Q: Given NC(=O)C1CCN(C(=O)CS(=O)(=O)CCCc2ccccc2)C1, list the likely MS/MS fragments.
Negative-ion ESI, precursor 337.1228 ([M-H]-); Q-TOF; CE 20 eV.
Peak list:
Masse 337.1228 Int. 100; Masse 233.0590 Int. 3; Masse 223.0434 Int. 63; Masse 155.0829 Int. 8; Masse 113.0711 Int. 5; Masse 93.0020 Int. 7; Masse 78.9868 Int. 7
